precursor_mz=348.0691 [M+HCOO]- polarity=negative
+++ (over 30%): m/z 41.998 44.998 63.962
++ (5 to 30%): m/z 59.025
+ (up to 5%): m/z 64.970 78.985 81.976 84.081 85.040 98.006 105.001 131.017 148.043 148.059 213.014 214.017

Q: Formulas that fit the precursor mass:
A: C11H17N3O3S2 (-0.8 ppm), C9H11F2N7OS (-1.6 ppm), C10H13N3O8 (+2.1 ppm), C11H9N7O4 (-2.3 ppm); 28 CHNOPSFCl formulas within 5 ppm
Q: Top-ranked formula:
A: C11H17N3O3S2
Q: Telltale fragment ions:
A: 41.998 = cyanate
Q: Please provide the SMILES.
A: CC1CS(=O)(=O)CCN1C(=O)NCCc1nccs1
Q: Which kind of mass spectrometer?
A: Orbitrap ID-X
Q: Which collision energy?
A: NCE 60%
